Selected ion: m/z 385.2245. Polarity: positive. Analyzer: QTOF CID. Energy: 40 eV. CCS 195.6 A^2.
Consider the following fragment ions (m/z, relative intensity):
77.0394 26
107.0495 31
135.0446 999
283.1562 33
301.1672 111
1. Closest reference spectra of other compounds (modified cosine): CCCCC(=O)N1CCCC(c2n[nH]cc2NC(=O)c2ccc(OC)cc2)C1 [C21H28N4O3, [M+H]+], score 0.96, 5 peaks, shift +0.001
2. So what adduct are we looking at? [M+H]+
3. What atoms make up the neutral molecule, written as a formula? C21H28N4O3
4. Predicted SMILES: COc1ccc(C(=O)Nc2c[nH]nc2C2CCCN(C(=O)CC(C)C)C2)cc1
